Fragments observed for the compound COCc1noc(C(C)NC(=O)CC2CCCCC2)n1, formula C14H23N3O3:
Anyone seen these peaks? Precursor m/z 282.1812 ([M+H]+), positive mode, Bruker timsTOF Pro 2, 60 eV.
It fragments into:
69.070: 344,
77.040: 42,
79.054: 99,
80.049: 31,
81.072: 22,
83.085: 536,
87.056: 64,
91.053: 72,
97.101: 999,
103.054: 41
